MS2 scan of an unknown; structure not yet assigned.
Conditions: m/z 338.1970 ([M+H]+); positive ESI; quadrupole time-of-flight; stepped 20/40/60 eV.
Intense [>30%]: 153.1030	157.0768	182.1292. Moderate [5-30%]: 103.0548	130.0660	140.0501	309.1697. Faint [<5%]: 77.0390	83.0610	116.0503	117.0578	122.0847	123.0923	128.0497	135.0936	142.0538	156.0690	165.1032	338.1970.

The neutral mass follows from [M+H]+ as 338.1970 - 1.0073 = 337.1897 Da.
22 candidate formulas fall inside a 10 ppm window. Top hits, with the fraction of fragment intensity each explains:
C19H23N5O -1.6 ppm, 96%
C16H24FN5O2 -5.0 ppm, 90%
C17H28N3O2P -6.5 ppm, 90%
C18H28ClN3O -7.0 ppm, 52%
Fragment-based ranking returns C19H23N5O; error = -1.6 ppm, RDBE = 11.
How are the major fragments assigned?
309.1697 C18H21N4O+, loss of CH3N
182.1292 C9H16N3O+, loss of C10H8N2
157.0768 C10H9N2+, loss of C9H15N3O
153.1030 C8H13N2O+, loss of C11H11N3
140.0501 C10H6N+, loss of C9H18N4O
130.0660 C9H8N+, loss of C10H16N4O
117.0578 C8H7N+, loss of C11H17N4O
116.0503 C8H6N+, loss of C11H18N4O
77.0390 C6H5+, loss of C13H19N5O; phenyl
Q: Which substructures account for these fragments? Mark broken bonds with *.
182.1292 *NCC1CCOC1c1ccnn1C
157.0768 *Cc1c[nH]nc1-c1ccccc1
153.1030 *C1CCOC1c1ccnn1C
77.0390 *c1ccccc1
Result: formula C19H23N5O, SMILES Cn1nccc1C1OCCC1CNCc1c[nH]nc1-c1ccccc1
